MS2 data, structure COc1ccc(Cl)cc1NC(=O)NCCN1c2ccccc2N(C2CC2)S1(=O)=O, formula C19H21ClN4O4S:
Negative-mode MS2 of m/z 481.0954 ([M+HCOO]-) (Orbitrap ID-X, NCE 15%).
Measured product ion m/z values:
156.0225 = 6 <C7H7ClNO->
209.0391 = 100 <C9H9N2O2S->
435.0902 = 17 <C19H20ClN4O4S->
